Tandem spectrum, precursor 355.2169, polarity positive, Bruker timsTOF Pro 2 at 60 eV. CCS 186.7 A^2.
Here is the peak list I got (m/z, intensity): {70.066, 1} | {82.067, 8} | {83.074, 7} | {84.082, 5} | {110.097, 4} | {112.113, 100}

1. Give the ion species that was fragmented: [M+H]+
2. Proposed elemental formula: C17H30N4O2S
3. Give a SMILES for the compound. COCCN(CC1CCN(C)CC1)C(=O)c1nnc(C(C)(C)C)s1
